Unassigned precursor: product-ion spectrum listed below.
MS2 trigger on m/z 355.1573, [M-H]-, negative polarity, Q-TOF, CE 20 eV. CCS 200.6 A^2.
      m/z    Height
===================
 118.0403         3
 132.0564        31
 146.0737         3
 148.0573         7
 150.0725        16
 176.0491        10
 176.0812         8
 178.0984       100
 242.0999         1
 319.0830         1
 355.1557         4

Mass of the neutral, [M-H]- basis: 355.1573 + 1.0073 = 356.1646 Da
The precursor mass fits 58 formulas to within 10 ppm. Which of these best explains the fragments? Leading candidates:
C19H21FN4O2 -0.8 ppm, 99%
C12H21FN10S -2.7 ppm, 99%
C12H18F2N10O +3.6 ppm, 99%
C16H22F2N4O3 -4.0 ppm, 99%
C14H24N6O3S +4.3 ppm, 99%
Explained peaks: C19H21FN4O2 ties C12H21FN10S. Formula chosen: C19H21FN4O2 (-0.8 ppm, RDBE 11).
Top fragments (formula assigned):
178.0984 C9H12N3O-, loss of C10H8FNO
176.0812 C9H10N3O-, loss of C10H10FNO
150.0725 C9H9FN-, loss of C10H11N3O2
148.0573 C9H7FN-, loss of C10H13N3O2
132.0564 C7H6N3-, loss of C12H14FNO2
Hence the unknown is O=C(Nc1cccnc1N1CCOCC1)NC1CC1c1cccc(F)c1, corresponding to C19H21FN4O2.
